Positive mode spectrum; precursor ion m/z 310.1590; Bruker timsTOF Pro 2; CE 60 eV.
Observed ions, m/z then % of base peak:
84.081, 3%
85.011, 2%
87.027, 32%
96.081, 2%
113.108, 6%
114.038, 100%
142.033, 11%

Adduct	[M+H]+
Formula	C15H23N3O2S
Name	3-(2-{[1,3'-bipyrrolidin]-1'-yl}-2-oxoethyl)-4,5-dimethyl-2,3-dihydro-1,3-thiazol-2-one
Smiles	N1(C(=O)Cn2c(C)c(C)sc2=O)CCC(N2CCCC2)C1
